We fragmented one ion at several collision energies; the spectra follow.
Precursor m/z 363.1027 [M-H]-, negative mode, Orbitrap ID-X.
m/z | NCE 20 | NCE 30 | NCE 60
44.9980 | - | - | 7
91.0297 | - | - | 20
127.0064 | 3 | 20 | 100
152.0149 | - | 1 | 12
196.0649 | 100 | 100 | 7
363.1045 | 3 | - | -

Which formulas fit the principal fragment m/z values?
196.0649 C9H11ClN3-; 152.0149 C7H3FNO2-; 91.0297 C5H3N2-
Molecular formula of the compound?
C17H18ClFN4O2
Elucidated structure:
COc1ccc(NC(=O)N2CCN(c3ccncc3Cl)CC2)cc1F
